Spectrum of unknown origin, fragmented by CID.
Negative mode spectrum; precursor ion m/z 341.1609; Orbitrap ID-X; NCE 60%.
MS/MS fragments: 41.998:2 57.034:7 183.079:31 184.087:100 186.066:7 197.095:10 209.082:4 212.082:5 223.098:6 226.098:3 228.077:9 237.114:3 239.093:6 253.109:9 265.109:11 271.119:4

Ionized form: [M-H]-
Give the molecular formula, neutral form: C18H22N4O3
Putative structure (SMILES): O=C(c1ccc(-c2n[nH]c(C3CC3)n2)cc1)N1CCOCC1CCO
